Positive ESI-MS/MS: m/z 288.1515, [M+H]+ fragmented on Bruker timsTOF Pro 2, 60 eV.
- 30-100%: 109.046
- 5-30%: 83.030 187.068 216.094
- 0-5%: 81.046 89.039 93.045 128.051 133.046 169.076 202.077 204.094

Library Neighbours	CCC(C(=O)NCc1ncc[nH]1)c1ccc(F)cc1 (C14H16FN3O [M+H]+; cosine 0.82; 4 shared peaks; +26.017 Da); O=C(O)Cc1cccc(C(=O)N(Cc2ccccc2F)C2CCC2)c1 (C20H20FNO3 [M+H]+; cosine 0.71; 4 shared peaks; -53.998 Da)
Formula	C16H18FN3O
Precursor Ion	C16H19FN3O+
Fragments	216.094 C12H11FN3+; 204.094 C11H11FN3+; 187.068 C11H8FN2+; 109.046 C7H6F+
Diagnostic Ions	109.046 = fluorobenzyl
Smiles	OCCC1CN(c2ccnc(Cc3ccc(F)cc3)n2)C1
